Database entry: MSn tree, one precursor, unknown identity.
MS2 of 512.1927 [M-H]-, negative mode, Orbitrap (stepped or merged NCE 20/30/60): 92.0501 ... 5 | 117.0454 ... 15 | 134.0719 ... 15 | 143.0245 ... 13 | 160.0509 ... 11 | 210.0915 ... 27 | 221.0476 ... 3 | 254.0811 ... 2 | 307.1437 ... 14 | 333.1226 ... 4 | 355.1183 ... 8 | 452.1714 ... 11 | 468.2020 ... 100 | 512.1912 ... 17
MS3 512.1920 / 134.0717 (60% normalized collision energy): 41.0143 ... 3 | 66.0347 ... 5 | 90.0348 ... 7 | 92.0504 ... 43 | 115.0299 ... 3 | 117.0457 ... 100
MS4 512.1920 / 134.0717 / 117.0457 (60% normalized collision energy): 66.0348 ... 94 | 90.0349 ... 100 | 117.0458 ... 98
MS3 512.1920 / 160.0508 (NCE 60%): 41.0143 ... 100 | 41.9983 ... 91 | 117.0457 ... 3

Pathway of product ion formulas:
C28H26N5O5-, minus C21H18N2O5 gives C7H8N3-, minus H3N gives C7H5N2-
C28H26N5O5-, minus C20H20N2O4 gives C8H6N3O-
Best-fit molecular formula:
C28H27N5O5
Predicted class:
Benzene and substituted derivatives / Anilides
Structure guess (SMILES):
C=Cc1cc(C(=O)Nc2ccc(C(=N)N)cc2)c(-c2ccc(C(=O)NCC3CC3)nc2C(=O)O)cc1OC
Best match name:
Avoralstat
